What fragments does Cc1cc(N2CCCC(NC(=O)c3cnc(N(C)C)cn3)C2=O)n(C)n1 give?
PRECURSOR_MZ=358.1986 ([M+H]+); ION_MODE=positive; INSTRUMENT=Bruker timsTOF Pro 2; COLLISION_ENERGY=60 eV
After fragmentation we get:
| MZ | RA |
| ---: | ---: |
| 80.0385 | 34 |
| 95.0613 | 100 |
| 109.0771 | 3 |
| 110.0719 | 3 |
| 119.0611 | 5 |
| 122.0722 | 27 |
| 123.0811 | 13 |
| 124.0874 | 7 |
| 133.0760 | 3 |
| 134.0719 | 3 |
| 136.0875 | 5 |
| 148.0879 | 5 |
| 149.0966 | 4 |
| 150.0671 | 13 |
| 150.1032 | 10 |
| 151.1105 | 6 |
| 162.1029 | 3 |
| 164.1188 | 39 |
